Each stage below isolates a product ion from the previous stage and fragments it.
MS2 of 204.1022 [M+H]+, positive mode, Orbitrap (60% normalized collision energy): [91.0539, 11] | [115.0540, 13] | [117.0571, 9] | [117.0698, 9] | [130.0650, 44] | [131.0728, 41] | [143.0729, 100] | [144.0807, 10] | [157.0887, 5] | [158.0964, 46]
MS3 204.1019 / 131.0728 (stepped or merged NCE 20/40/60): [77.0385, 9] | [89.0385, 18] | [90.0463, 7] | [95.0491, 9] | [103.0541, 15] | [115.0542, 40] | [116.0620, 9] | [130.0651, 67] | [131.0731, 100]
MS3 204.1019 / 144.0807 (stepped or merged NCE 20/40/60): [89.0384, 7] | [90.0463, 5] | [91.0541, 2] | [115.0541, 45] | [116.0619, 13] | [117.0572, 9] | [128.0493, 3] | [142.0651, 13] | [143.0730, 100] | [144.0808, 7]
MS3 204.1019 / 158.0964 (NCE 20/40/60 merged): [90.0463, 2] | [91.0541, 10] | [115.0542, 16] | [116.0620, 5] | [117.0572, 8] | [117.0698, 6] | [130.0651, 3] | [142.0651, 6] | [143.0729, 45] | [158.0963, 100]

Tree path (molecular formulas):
C12H14NO2+, minus C3H5O2 gives C9H9N+
C12H14NO2+, minus C2H4O2 gives C10H10N+
C12H14NO2+, minus CH2O2 gives C11H12N+
{"formula": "C12H13NO2", "smiles": "CC(C(=O)O)c1cn(C)c2ccccc12"}
